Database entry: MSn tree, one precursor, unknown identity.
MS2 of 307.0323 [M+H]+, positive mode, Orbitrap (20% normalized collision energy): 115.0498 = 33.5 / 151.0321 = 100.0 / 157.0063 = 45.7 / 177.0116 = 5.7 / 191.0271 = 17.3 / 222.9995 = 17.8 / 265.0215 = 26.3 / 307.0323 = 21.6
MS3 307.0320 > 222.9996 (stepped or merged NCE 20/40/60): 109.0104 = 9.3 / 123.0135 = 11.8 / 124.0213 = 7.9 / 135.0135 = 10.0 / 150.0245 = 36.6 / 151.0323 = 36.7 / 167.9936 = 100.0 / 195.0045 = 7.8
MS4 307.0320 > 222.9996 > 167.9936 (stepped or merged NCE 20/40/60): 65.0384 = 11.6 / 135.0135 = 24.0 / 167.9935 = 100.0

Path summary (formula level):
C12H11N4O2S2+ -(C3H4N2O)-> C9H7N2OS2+ -(C2HNO)-> C7H6NS2+
{"formula": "C12H10N4O2S2", "smiles": "Cc1nnc(SCC(=O)Nc2nc3ccccc3s2)o1", "name": "N-(1,3-benzothiazol-2-yl)-2-[(5-methyl-1,3,4-oxadiazol-2-yl)sulfanyl]acetamide"}
